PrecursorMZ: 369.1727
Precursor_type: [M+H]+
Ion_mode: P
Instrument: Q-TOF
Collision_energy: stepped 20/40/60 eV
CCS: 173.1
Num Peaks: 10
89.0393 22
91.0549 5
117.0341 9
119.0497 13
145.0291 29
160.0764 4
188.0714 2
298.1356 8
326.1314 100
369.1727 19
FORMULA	C20H21FN4O2
SMILES	CN1CC(C(=O)N2CCN(c3cncc(F)c3)CC2)c2ccccc2C1=O
